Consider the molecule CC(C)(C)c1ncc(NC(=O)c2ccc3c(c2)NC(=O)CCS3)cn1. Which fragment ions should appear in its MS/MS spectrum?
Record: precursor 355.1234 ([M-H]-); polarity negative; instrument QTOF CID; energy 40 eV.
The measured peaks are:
TALL [>30%]: 355.124 [C18H19N4O2S-] / 327.093 [C16H15N4O2S-] / 178.033 [C9H8NOS-]
MEDIUM [5-30%]: 340.098 [C17H16N4O2S-] / 339.094 [C17H15N4O2S-] / 309.083 [C16H13N4OS-] / 299.098 [C15H15N4OS-] / 284.086 [C15H14N3OS-] / 270.021 [C12H6N4O2S-] / 176.083 [C9H10N3O-] / 150.002 [C7H4NOS-] / 122.007 [C6H4NS-]
CCS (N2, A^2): 196.9
